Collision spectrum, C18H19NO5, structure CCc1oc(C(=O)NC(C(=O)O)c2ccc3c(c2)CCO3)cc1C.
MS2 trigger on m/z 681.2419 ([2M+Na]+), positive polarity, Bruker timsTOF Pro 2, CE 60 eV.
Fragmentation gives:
mass = 199.037; 171.042; 176.068; 155.047
RA = 1.000; 0.283; 0.057; 0.043
